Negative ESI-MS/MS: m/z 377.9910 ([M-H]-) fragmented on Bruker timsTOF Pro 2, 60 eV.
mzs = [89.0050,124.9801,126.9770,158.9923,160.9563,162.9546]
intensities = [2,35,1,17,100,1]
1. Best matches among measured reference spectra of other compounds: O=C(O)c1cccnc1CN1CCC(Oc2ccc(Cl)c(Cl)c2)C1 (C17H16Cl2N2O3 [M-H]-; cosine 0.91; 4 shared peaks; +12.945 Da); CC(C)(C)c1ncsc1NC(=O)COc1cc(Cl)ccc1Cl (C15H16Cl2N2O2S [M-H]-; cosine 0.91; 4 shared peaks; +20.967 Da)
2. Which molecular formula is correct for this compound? C13H15Cl2N3O2S2
3. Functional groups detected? alcohol; thioether; benzene ring; aryl chloride
4. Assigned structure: CCNc1nnc(SCC(O)COc2ccc(Cl)cc2Cl)s1
5. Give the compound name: 1-(2,4-dichlorophenoxy)-3-{[5-(ethylamino)-1,3,4-thiadiazol-2-yl]sulfanyl}propan-2-ol
